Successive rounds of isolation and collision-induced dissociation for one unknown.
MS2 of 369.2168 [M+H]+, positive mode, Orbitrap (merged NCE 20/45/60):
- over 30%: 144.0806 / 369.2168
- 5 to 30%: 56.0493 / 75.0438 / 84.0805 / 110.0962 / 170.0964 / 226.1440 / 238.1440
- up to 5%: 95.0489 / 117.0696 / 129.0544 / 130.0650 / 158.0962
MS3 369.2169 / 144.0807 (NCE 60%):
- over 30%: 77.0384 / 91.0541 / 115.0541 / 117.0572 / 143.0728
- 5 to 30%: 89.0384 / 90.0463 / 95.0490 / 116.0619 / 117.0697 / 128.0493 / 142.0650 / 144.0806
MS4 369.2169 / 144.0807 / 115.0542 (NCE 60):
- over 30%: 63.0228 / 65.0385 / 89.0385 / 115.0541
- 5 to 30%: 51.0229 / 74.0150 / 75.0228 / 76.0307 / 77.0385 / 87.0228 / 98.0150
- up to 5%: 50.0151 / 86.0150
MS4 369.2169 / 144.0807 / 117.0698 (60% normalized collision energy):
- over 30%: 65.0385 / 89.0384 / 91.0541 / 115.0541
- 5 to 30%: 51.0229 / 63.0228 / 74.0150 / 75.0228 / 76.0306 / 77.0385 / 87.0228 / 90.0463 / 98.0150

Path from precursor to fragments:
C22H29N2O3+, minus C12H19NO3 gives C10H10N+, minus CH3N gives C9H7+
C22H29N2O3+, minus C12H19NO3 gives C10H10N+, minus CHN gives C9H9+
{"formula": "C22H28N2O3", "smiles": "COC(=O)C(=COC)C1CC2c3[nH]c4ccccc4c3CCN2CC1CC", "name": "Hirsutine"}
